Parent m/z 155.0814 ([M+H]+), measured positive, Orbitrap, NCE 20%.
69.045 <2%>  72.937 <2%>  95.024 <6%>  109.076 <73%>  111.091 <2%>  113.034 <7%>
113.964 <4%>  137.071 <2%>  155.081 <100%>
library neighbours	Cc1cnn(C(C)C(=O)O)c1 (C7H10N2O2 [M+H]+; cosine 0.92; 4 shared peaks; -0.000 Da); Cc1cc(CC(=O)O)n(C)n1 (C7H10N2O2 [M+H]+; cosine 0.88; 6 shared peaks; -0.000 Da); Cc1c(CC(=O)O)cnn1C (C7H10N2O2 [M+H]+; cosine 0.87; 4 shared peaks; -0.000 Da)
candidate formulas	C7H10N2O2 (-0.7 ppm)
formula	C7H10N2O2
fragments	109.076 C6H9N2+, 95.024 C4H3N2O+
smiles	Cc1n[nH]c(C)c1CC(=O)O
